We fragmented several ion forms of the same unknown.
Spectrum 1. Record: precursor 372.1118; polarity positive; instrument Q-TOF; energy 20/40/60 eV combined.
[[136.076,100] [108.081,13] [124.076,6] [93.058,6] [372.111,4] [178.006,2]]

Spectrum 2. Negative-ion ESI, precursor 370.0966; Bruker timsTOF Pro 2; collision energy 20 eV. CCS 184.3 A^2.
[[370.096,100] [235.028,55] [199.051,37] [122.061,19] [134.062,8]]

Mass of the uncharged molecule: 371.1045 from 372.1118 as [M+H]+; 371.1039 from 370.0966 as [M-H]-.
1. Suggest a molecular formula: C19H18ClN3O3
2. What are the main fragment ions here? from the [M-H]- precursor, 235.028 C11H8ClN2O2-, 199.051 C11H7N2O2-, 134.062 C8H8NO-, 122.061 C7H8NO-
3. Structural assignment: Cc1cc(C)c(CNC(=O)c2c(-c3ccccc3Cl)noc2C)c(=O)[nH]1
